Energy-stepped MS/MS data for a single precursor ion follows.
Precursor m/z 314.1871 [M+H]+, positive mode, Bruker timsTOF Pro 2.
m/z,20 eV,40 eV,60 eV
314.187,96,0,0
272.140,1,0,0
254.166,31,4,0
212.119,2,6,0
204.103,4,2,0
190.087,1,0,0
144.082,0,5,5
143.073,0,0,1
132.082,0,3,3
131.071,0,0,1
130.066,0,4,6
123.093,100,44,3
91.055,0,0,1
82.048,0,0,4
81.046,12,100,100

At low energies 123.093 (C7H11N2+) dominates the spectrum; 81.046 (C4H5N2+) does so at high energies.
FORMULA: C18H23N3O2
SMILES: COC(=O)C1CCN(Cc2ccn(C(C)C)n2)c2ccccc21
